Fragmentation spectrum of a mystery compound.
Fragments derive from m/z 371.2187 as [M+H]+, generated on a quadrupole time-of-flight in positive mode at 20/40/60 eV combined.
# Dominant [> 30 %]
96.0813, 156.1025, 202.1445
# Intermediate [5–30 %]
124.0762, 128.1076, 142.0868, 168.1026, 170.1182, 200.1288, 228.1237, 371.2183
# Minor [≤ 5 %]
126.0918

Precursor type [M+H]+; M(neutral) = 371.2187 - 1.0073 = 370.2114 Da.
48 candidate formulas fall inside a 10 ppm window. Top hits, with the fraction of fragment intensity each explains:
C11H30N8O4S +0.9 ppm, 89%
C18H30N2O6 +2.8 ppm, 100%
C16H32F2N2O3S +3.4 ppm, 94%
C16H27FN6O3 -3.9 ppm, 95%
C17H31N4O3P -5.3 ppm, 95%
Formula C18H30N2O6 matches the most product ion signal (+2.8 ppm, 5 rings plus double bonds).
Product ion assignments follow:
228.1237 C11H18NO4+, loss of C7H13NO2
202.1445 C10H20NO3+, loss of C8H11NO3
200.1288 C10H18NO3+, loss of C8H13NO3
170.1182 C9H16NO2+, loss of C9H15NO4
156.1025 C8H14NO2+, loss of C10H17NO4
142.0868 C7H12NO2+, loss of C11H19NO4
96.0813 C6H10N+, loss of C12H21NO6
Which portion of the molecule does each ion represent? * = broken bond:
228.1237 *C(=O)N1CCC(COC)(C(=O)OCC)CC1
202.1445 *N1CCC(COC)(C(=O)OCC)CC1
200.1288 *N1CCC(COC)(C(=O)OCC)CC1
170.1182 *CC1(C(=O)OCC)CCN(*)CC1
The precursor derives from 4-{[4-(ethoxycarbonyl)-4-(methoxymethyl)piperidine-1-carbonyl]amino}cyclohexane-1-carboxylic acid (C18H30N2O6), SMILES C1(COC)(C(=O)OCC)CCN(C(=O)NC2CCC(C(=O)O)CC2)CC1.
